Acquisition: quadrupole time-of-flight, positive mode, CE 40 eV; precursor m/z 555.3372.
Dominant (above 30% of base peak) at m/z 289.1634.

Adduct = [2M+Na]+
Formula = C13H22N4O2
